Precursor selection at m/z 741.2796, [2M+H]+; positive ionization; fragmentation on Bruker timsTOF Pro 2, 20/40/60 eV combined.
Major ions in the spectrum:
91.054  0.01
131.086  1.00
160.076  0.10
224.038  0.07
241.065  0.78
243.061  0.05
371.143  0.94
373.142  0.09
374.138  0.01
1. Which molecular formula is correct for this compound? C20H22N2O3S
2. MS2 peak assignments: 224.038 C10H10NO3S+, 160.076 C10H10NO+, 131.086 C10H11+
3. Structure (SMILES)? c1(C(=O)NC2CCc3c(C)cccc32)cc2c(c(S(N)(=O)=O)c1)CCC2
